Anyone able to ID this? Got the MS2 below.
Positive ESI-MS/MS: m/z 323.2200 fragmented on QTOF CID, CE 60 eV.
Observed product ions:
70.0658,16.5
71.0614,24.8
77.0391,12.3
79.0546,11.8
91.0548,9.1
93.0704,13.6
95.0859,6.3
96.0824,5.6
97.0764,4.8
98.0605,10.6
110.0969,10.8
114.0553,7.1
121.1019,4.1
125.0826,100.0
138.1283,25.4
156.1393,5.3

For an [M+H]+ ion, the uncharged species has mass 323.2200 - 1.0073 = 322.2127 Da.
19 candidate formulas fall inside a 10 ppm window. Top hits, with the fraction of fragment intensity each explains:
C12H27FN6O3 -0.4 ppm, 32%
C15H26N6O2 +3.1 ppm, 89%
C10H24F2N10 -8.1 ppm, 72%
C20H26N4 -9.4 ppm, 80%
Since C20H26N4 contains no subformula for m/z 156.1393, and C15H26N6O2 yields C9H18NO+, the latter is preferred.
Consensus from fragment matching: C15H26N6O2 (+3.1 ppm error, RDBE 6).
Annotated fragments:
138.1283 C9H16N+, loss of C6H11N5O2
125.0826 C5H9N4+, loss of C10H18N2O2
110.0969 C7H12N+, loss of C8H15N5O2
98.0605 C5H8NO+, loss of C10H19N5O
93.0704 C7H9+, loss of C8H18N6O2
79.0546 C6H7+, loss of C9H20N6O2
77.0391 C6H5+, loss of C9H22N6O2
71.0614 C3H7N2+, loss of C12H20N4O2
70.0658 C4H8N+, loss of C11H19N5O2; pyrrolinium (proline/pyrrolidine immonium)
Suggested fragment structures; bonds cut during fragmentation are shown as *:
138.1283 *C1CCCC1C1CCCN1*
125.0826 *Cc1nnc(N(C)C)[nH]1
98.0605 *C(=O)N1CCCC1*
70.0658 *C1CCCN1*
The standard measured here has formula C15H26N6O2 and structure C1(C2CCCC2O)CCCN1C(=O)NCc1nnc(N(C)C)[nH]1.
This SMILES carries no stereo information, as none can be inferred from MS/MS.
